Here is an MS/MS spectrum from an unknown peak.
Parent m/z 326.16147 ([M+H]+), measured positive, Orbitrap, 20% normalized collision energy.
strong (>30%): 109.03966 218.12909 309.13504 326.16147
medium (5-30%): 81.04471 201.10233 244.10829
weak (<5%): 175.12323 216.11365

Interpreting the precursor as [M+H]+ gives M = 326.16147 - 1.0073, i.e. 325.1542 Da.
Neutral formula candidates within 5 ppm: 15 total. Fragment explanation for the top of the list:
C9H21ClFN9O +0.1 ppm, 87%
C17H19N5O2 +1.0 ppm, 100%
C14H20FN5O3 -2.5 ppm, 59%
C15H24N3O3P -4.1 ppm, 59%
Taking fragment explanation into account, C17H19N5O2 ranks highest (+1.0 ppm; RDBE 11).
Interpretation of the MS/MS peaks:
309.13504 C17H17N4O2+, loss of ammonia (H3N)
244.10829 C13H14N3O2+, loss of C4H6N2
218.12909 C12H16N3O+, loss of C5H4N2O
216.11365 C12H14N3O+, loss of C5H6N2O
201.10233 C12H13N2O+, loss of C5H7N3O
109.03966 C5H5N2O+, loss of C12H15N3O
81.04471 C4H5N2+, loss of C13H15N3O2
Cleavage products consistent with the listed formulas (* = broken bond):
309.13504 *C(=O)c1ccc(N2CCCCC2)c(NC(=O)c2ccnnc2)c1
244.10829 *C(=O)Nc1cc(C(N)=O)ccc1N1CCCCC1
218.12909 *Nc1cc(C(N)=O)ccc1N1CCCCC1
216.11365 *Nc1cc(C(N)=O)ccc1N1CCCCC1
Formula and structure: C17H19N5O2; NC(=O)c1ccc(N2CCCCC2)c(NC(=O)c2ccnnc2)c1
